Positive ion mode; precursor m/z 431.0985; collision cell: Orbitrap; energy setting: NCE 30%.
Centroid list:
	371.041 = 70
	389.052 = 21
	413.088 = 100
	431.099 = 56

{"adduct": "[M+H]+", "neutral_losses": "H2O (water) to 413.088", "formula": "C17H17F3N4O4S", "smiles": "O=c1c2c(C(=O)O)c(Cc3c(C(F)(F)F)n[nH]c3C)sc2n(C(C)C)c(=O)n1C"}
